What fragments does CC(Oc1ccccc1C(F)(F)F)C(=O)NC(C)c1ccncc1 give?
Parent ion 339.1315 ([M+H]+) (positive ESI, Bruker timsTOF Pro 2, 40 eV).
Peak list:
79.042(3) | 80.050(5) | 106.066(31) | 107.073(100) | 121.076(40) | 134.060(3) | 149.108(3) | 177.103(3) | 178.110(3) | 339.131(2)
